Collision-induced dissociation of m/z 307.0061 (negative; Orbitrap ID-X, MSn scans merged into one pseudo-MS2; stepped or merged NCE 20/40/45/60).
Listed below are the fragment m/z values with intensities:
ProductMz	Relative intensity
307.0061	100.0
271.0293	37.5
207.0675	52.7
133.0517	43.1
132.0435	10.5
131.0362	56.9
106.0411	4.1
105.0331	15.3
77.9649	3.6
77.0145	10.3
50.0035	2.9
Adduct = [M-H]-
Precursor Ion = C12H8ClN4O2S-
Fragments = 271.0293 C12H7N4O2S-, 133.0517 C6H5N4-, 131.0362 C6H3N4-, 77.9649 NO2S-
Formula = C12H9ClN4O2S
Rdbe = 10
Smiles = O=S(=O)(Nc1cccn2ncnc12)c1ccccc1Cl
